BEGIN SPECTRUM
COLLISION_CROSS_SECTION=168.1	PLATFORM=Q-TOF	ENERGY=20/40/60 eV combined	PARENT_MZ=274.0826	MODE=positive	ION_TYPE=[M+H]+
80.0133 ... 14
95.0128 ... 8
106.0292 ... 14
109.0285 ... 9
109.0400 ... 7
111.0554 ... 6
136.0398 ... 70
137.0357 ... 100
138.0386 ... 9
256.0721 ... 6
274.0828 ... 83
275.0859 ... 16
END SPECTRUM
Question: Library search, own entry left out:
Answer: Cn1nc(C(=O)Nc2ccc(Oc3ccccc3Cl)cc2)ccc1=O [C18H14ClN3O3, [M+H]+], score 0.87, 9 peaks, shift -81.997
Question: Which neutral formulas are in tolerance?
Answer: C13H11N3O4 (+1.3 ppm), C10H15ClF3NO2 (+3.6 ppm), C9H15F3NO3P (+4.2 ppm); 30 CHNOPSFCl formulas within 10 ppm
Question: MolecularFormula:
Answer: C13H11N3O4
Question: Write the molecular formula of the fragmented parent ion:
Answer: C13H12N3O4+
Question: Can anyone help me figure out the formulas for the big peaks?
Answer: 256.0721 C13H10N3O3+, 137.0357 C6H5N2O2+, 136.0398 C7H6NO2+, 111.0554 C5H7N2O+, 109.0400 C5H5N2O+, 109.0285 C6H5O2+, 106.0292 C6H4NO+, 80.0133 C4H2NO+
Question: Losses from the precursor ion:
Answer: H2O (water) to 256.0721
Question: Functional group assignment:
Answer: amide; benzene ring
Question: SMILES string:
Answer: Cn1nc(C(=O)Nc2ccc3c(c2)OCO3)ccc1=O
